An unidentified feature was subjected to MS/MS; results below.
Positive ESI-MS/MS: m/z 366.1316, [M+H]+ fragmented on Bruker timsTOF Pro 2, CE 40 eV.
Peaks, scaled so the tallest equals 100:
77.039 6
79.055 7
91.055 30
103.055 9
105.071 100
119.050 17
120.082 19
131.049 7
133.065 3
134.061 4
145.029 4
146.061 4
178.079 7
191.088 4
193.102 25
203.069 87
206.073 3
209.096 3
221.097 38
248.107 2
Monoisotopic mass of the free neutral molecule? 365.1239
Assign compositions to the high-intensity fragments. 203.069 C10H10F3O+, 131.049 C9H7O+, 79.055 C6H7+, 77.039 C3H6FO+
Determine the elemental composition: C19H18F3NO3
What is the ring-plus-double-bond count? 10
Propose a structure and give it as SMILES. O=C(NCc1cccc(COCC(F)(F)F)c1)C1COc2ccccc21
